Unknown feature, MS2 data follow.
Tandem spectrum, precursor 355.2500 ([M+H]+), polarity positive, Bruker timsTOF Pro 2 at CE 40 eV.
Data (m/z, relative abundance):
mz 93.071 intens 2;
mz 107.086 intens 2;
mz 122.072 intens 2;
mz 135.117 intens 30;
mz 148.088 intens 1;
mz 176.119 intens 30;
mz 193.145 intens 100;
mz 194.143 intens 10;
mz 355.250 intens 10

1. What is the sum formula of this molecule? C21H30N4O
2. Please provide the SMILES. Cc1ccc(N2CCCC(NC(=O)C3C4CC5CC(C4)CC3C5)C2)nn1
